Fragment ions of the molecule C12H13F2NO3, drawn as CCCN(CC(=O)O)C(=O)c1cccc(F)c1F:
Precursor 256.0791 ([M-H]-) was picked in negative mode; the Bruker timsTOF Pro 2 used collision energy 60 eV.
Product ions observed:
Peak m/z	I	Ion
72.0004	3	C6-
73.0076	44	C6H-
75.0232	3	C6H3-
93.0141	100	C6H2F-
113.0214	46	C6H3F2-
